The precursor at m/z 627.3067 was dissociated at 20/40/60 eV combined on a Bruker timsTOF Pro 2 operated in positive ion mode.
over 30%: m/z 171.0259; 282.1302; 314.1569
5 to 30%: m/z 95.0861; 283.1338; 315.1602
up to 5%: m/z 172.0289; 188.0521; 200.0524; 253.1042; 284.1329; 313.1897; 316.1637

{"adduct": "[2M+H]+", "formula": "C16H21F2NO3", "precursor_ion": "C32H43F4N2O6+", "smiles": "COC1(C)CCCN(C(=O)c2cccc(OC(F)F)c2)CC1"}
